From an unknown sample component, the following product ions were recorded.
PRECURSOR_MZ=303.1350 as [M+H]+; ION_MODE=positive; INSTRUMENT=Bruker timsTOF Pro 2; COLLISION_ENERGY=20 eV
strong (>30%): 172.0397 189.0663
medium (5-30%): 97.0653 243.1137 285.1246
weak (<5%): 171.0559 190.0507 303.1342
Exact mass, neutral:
302.1267
Molecular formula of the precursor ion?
C16H19N2O4+
What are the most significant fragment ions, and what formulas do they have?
285.1246 C16H17N2O3+; 243.1137 C14H15N2O2+; 189.0663 C10H9N2O2+; 172.0397 C10H6NO2+; 97.0653 C6H9O+
Looking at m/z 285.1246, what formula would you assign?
C16H17N2O3+
Name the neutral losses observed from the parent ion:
H2O (water) to 285.1246; C2H4O2 (acetic acid) to 243.1137
Assigned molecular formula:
C16H18N2O4
Total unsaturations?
9
Structural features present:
carboxylic acid; amide; benzene ring
Which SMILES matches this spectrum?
c1cccc(-c2nc(C(=O)NC(C)(CC)CC(=O)O)co2)c1
